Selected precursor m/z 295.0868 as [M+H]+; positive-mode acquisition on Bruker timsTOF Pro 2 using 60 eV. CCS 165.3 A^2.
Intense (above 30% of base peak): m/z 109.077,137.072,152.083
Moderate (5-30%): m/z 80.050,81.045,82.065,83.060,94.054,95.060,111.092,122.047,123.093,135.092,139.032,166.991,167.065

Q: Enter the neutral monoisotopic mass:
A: 294.0787
Q: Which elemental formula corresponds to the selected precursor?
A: C12H15N4O3S+
Q: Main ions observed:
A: 152.083 C7H10N3O+; 137.072 C7H9N2O+; 109.077 C6H9N2+; 81.045 C4H5N2+; 80.050 C5H6N+
Q: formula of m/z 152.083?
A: C7H10N3O+
Q: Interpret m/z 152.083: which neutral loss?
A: C5H5NO2S
Q: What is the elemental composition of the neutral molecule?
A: C12H14N4O3S
Q: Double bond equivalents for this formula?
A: 8
Q: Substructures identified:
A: carboxylic acid; amide; pyrazole; thiazole
Q: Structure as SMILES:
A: CCc1cc(C(=O)NCc2nc(C(=O)O)cs2)n(C)n1
